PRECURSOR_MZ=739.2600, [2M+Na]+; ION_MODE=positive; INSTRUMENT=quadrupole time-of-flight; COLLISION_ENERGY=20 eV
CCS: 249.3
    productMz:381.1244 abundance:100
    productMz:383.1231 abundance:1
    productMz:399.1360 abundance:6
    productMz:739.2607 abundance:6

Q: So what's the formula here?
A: C19H22N2O3S
Q: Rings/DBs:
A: 10
